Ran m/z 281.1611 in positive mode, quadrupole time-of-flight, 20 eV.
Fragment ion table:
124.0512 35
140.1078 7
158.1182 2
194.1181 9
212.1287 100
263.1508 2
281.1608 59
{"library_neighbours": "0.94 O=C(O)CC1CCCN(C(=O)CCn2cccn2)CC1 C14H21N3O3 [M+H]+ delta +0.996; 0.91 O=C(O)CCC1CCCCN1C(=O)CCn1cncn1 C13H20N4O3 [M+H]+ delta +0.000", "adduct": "[M+H]+", "neutral_mass": "280.1535", "formula": "C13H20N4O3", "fragments": "212.1287 C11H18NO3+; 194.1181 C11H16NO2+; 124.0512 C5H6N3O+", "smiles": "O=C(O)CCC1CCCN(C(=O)CCn2cncn2)C1"}
